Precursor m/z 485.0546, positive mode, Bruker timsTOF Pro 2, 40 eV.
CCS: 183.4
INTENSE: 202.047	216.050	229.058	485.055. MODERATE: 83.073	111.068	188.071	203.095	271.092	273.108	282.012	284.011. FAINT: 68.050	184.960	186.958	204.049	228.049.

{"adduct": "[M+H]+", "formula": "C18H16BrF3N6O2", "smiles": "O=C(COc1ccc(Br)cc1)N1CCN(c2cc(C(F)(F)F)nc3ncnn23)CC1"}
